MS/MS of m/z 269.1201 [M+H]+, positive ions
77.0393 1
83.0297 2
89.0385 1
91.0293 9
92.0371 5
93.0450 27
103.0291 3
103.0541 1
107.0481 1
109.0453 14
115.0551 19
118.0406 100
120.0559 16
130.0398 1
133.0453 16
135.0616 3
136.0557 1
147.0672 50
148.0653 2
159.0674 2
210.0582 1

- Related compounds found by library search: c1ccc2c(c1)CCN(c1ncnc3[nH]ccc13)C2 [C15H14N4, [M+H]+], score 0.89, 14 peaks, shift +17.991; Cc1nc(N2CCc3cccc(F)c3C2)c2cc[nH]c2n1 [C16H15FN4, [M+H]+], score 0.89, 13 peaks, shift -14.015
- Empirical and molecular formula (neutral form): C15H13FN4
- What's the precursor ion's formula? C15H14FN4+
- Annotated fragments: 147.0672 C7H7N4+, 133.0453 C9H6F+, 120.0559 C6H6N3+, 118.0406 C6H4N3+, 115.0551 C9H7+
- Which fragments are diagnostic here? 109.0453 = fluorobenzyl
- 2D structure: Fc1cccc2c1CN(c1ncnc3[nH]ccc13)CC2
- MS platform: Bruker timsTOF Pro 2
- CE: 60 eV
- Collision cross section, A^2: 159.6
